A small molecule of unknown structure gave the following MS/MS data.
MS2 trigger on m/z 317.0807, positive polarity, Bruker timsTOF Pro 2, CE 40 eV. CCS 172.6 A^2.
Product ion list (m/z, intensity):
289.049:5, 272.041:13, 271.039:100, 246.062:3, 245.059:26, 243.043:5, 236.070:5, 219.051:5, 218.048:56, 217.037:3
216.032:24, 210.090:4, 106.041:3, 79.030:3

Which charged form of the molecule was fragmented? [M+H]+. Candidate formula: C15H13ClN4O2. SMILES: CCOC(=O)Nc1c(-c2ccc(Cl)cc2)nc2ncccn12. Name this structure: ethyl N-[2-(4-chlorophenyl)imidazo[1,2-a]pyrimidin-3-yl]carbamate.
